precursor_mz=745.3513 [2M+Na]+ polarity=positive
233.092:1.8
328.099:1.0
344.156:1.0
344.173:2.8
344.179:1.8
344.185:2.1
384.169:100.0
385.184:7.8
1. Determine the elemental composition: C19H24FN3O3
2. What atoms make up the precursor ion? C38H48F2N6NaO6+
3. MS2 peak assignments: 384.169 C19H24FN3NaO3+
4. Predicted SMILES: CC1Cc2c(C(=O)N(CCO)Cc3cccc(F)c3)nn(C)c2C(C)O1
5. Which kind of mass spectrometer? Bruker timsTOF Pro 2
6. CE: 60 eV
7. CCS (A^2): 271.2
